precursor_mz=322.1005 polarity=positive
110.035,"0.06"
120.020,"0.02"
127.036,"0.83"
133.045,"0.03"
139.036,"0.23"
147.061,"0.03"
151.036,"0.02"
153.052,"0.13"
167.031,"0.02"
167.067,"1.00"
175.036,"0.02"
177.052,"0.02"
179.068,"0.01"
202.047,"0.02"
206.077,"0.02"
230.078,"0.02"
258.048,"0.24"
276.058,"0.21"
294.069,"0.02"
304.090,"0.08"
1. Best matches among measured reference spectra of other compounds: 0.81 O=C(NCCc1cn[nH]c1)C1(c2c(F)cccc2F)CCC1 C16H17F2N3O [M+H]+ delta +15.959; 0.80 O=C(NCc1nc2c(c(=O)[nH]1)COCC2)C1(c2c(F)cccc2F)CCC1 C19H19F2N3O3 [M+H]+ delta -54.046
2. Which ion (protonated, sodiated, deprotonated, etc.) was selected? [M+H]+
3. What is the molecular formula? C15H13F2N3O3
4. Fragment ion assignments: 258.048 C13H6F2N3O+, 167.067 C10H9F2+, 127.036 C7H5F2+
5. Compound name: 3-[1-(2,6-difluorophenyl)cyclobutaneamido]-1H-pyrazole-5-carboxylic acid
6. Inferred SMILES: O=C(O)c1cc(NC(=O)C2(c3c(F)cccc3F)CCC2)n[nH]1
7. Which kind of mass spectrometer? Bruker timsTOF Pro 2
8. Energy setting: 40 eV
9. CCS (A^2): 172.1
